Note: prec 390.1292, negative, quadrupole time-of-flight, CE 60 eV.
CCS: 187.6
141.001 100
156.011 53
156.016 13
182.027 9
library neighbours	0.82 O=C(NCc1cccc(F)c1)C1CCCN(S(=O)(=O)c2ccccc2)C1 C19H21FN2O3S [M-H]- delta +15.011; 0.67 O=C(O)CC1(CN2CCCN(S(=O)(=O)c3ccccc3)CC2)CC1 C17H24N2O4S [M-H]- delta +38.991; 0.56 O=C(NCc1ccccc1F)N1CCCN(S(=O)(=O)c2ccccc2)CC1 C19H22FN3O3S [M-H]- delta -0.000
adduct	[M-H]-
neutral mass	391.1366
candidate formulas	C19H22FN3O3S (-0.3 ppm), C11H24ClF2N7O2S (-1.0 ppm), C16H26ClF4NOS (+1.3 ppm); 125 CHNOPSFCl formulas within 10 ppm
formula	C19H22FN3O3S
precursor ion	C19H21FN3O3S-
fragments	141.001 C6H5O2S-
smiles	O=C(NCc1ccc(F)cc1)N1CCCN(S(=O)(=O)c2ccccc2)CC1
